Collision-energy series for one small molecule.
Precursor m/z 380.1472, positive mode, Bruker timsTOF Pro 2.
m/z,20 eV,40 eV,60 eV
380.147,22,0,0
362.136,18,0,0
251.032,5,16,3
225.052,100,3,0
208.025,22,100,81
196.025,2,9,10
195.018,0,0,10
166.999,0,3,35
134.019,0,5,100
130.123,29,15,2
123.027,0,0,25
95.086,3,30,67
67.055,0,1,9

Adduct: [M+H]+
Fragments: 362.136 C18H24N3OS2+, 251.032 C11H11N2OS2+, 225.052 C10H13N2S2+, 208.025 C10H10NS2+, 196.025 C9H10NS2+, 130.123 C7H16NO+, 95.086 C7H11+
Formula: C18H25N3O2S2
Smiles: Cc1nc(-c2ccc(CCNC(=O)NC3CCCCC3CO)s2)cs1
